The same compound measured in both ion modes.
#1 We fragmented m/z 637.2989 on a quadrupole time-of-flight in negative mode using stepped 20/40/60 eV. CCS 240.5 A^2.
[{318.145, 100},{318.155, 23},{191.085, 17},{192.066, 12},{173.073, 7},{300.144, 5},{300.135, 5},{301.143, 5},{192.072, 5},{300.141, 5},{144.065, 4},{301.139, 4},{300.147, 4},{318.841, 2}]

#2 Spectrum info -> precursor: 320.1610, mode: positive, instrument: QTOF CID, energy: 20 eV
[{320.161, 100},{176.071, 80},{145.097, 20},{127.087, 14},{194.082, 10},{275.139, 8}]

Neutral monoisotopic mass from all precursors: 319.1531 from 637.2989 as [2M-H]-; 319.1537 from 320.1610 as [M+H]+.
Formula	C16H21N3O4
Fragments	from the [M+H]+ precursor, 275.139 C15H19N2O3+; 176.071 C10H10NO2+; 145.097 C6H13N2O2+; 127.087 C6H11N2O+
Smiles	NC(=O)C1(O)CCCN(C(=O)c2cc3c([nH]c2=O)CCCC3)C1
